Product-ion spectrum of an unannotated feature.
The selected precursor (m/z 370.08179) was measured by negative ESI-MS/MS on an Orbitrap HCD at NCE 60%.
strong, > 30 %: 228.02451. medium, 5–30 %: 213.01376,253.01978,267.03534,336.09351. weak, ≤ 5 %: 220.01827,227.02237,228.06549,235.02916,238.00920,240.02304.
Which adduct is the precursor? [M-H]-. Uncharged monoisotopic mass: 371.0891. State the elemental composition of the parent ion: C14H14F6N3S-. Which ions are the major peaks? 228.02451 C8H4F6N-, 213.01376 C8H3F6-. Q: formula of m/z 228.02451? C8H4F6N-. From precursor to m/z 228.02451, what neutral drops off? C6H10N2S. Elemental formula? C14H15F6N3S. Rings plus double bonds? 6. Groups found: secondary amine, aniline nitrogen, benzene ring, pyrrolidine, trifluoromethyl. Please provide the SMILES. FC(F)(F)c1cc(NC(=S)NCC2CCCN2)cc(C(F)(F)F)c1.
